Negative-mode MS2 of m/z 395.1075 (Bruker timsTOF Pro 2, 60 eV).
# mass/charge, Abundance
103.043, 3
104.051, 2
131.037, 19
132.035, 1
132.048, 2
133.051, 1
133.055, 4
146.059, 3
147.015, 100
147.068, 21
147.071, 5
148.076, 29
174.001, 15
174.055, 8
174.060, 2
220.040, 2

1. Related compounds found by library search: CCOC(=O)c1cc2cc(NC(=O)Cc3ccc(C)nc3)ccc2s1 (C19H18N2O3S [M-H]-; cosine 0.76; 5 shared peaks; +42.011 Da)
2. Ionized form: [M-H]-
3. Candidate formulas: C21H20N2O4S (+1.0 ppm), C17H27F2O2PS2 (-2.6 ppm), C10H26ClN4O8P (-7.3 ppm), C13H27ClFO8P (+8.0 ppm); 182 CHNOPSFCl formulas within 10 ppm
4. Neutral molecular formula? C21H20N2O4S
5. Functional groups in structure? ester; amide; benzene ring; thiophene
6. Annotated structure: CCOC(=O)c1cc2cc(NC(=O)Cc3ccc(NC(C)=O)cc3)ccc2s1
